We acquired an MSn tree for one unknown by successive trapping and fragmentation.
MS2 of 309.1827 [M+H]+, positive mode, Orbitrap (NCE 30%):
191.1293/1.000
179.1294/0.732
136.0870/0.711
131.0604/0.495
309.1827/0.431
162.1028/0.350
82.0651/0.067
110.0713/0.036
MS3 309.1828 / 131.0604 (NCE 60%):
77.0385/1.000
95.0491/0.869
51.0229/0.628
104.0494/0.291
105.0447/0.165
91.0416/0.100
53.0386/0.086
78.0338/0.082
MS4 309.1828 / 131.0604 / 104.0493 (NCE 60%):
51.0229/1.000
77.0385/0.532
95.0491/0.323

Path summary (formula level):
C17H21N6+, minus C9H14N4 gives C8H7N2+, minus CHN gives C7H6N+
Based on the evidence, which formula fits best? C17H20N6
Q: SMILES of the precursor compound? Cc1nccc(N2CCN(Cc3nc4ccccc4[nH]3)CC2)n1
